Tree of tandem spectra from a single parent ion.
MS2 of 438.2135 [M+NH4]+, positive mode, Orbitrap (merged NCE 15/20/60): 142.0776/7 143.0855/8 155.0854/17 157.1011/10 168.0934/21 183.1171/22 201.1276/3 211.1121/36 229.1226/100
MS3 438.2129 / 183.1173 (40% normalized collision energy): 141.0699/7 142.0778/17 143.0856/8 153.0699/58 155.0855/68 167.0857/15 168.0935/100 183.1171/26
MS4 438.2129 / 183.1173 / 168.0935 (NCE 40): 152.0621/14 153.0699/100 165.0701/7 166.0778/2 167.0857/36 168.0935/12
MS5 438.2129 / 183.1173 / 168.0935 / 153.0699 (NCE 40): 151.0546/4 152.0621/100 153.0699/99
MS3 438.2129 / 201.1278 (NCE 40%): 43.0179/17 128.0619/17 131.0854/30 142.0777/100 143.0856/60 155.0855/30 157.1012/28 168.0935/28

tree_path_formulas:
C22H32NO8+, minus C8H17NO8 gives C14H15+, minus CH3 gives C13H12+, minus CH3 gives C12H9+
C22H32NO8+, minus C8H15NO7 gives C14H17O+
What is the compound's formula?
C22H28O8
Natural-product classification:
Terpenoids; Sesquiterpenoids
2D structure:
C=C1C(=O)OC2C=C(C)C(OC(C)=O)CC=C(C)CC(OC(=O)C(=CCO)CO)C12
Which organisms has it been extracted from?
Schkuhria pinnata, Eupatorium cannabinum, Eupatorium glehnii, Eupatorium chinense, among others
